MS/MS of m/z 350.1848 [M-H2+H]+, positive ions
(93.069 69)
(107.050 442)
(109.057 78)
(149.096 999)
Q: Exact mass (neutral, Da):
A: 351.1947
Q: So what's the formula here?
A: C21H25N3O2
Q: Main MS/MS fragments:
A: 149.096 C10H13O+; 107.050 C7H7O+; 93.069 C7H9+
Q: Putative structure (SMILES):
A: Cc1ccc(-c2noc(CN(C)Cc3cccc(OC(C)C)c3)n2)cc1
Q: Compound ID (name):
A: methyl({[3-(4-methylphenyl)-1,2,4-oxadiazol-5-yl]methyl}){[3-(propan-2-yloxy)phenyl]methyl}amine
Q: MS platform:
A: Bruker timsTOF Pro 2
Q: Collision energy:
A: 40 eV
Q: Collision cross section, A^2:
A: 198.9
